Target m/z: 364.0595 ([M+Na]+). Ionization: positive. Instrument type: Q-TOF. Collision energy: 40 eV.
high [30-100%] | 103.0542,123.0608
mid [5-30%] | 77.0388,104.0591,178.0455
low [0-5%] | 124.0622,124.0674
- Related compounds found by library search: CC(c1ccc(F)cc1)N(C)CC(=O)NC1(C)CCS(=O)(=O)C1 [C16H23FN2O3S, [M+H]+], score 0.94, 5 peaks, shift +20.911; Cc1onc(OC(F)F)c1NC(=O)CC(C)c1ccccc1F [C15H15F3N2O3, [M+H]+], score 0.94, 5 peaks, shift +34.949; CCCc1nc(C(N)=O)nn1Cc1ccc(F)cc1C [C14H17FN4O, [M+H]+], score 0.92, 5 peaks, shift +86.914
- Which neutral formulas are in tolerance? C13H15F4NO3S (-1.8 ppm), C13H16ClN5O2S (-3.1 ppm), C13H13ClFN5O3 (+3.5 ppm), C13H15N3O6S (+6.2 ppm), C11H17F2N3O3S2 (+6.9 ppm); 99 CHNOPSFCl formulas within 10 ppm
- Formula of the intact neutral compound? C13H15F4NO3S
- Top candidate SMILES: CC(c1ccc(F)cc1)S(=O)(=O)CC(=O)N(C)CC(F)(F)F
